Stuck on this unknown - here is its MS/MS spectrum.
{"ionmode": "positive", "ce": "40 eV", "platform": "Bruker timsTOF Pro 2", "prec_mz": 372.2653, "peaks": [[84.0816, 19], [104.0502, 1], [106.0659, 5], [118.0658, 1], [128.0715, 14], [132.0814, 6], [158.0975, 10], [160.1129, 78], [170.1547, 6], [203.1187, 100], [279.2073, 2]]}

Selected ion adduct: [M+H]+
Monoisotopic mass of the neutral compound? 371.2573
Molecular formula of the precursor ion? C22H34N3O2+
What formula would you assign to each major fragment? 203.1187 C12H15N2O+, 160.1129 C11H14N+, 158.0975 C11H12N+, 128.0715 C6H10NO2+, 84.0816 C5H10N+
Can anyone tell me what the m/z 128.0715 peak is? C6H10NO2+
Seeing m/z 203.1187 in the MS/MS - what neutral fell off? C10H19NO
Is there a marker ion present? 84.0816 = tetrahydropyridinium (piperidine type)
MolecularFormula: C22H33N3O2
In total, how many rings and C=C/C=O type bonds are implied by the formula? 8
List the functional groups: aniline nitrogen; urea; benzene ring; piperidine
Elucidated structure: O=C(NC1CCN(c2ccccc2)CC1)N1CCC(OC2CCCC2)CC1
